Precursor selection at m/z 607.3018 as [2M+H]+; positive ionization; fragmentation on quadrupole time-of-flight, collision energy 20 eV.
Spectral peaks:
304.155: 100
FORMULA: C17H21NO4
PRECURSOR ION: C34H43N2O8+
FRAGMENTS: 304.155 C17H22NO4+
